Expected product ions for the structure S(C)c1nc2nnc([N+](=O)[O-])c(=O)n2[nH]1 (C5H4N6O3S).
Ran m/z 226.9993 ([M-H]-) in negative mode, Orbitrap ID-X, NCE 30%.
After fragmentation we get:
```
pic 41.9981 intensité 4 CNO-
pic 57.9752 intensité 4
pic 66.0092 intensité 100
pic 134.0105 intensité 8 C4N5O-
pic 140.9999 intensité 5
pic 151.9973 intensité 3
pic 183.9692 intensité 2
pic 211.9754 intensité 2 C4N6O3S-
pic 226.9988 intensité 29 C5H3N6O3S-
```
